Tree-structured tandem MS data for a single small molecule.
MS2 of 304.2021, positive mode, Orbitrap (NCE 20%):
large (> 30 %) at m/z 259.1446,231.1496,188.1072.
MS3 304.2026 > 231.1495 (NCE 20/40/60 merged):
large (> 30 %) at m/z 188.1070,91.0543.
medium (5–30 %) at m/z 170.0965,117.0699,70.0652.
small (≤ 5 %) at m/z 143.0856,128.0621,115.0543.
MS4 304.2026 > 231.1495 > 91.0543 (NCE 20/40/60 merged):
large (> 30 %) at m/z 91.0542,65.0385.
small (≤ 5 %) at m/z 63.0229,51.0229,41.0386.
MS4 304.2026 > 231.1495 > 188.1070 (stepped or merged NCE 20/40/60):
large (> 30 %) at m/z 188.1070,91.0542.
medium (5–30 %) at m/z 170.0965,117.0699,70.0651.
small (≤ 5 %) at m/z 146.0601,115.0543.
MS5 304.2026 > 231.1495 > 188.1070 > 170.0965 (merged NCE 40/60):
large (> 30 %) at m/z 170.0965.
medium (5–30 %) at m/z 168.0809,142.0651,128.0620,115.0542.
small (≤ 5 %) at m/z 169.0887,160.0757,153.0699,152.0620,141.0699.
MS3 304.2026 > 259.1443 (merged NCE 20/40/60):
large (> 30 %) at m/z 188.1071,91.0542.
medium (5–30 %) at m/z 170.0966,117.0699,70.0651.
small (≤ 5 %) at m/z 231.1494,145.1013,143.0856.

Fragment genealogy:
C17H26N3O2+ -(C3H7NO)-> C14H19N2O+ -(C7H12N2O)-> C7H7+
C17H26N3O2+ -(C3H7NO)-> C14H19N2O+ -(C2H5N)-> C12H14NO+ -(H2O)-> C12H12N+
C17H26N3O2+ -(C2H7N)-> C15H19N2O2+
1. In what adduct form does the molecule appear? [M+H]+
2. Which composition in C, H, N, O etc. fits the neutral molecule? C17H25N3O2
3. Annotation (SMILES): CC(NC(=O)N1CCCC1Cc1ccccc1)C(=O)N(C)C
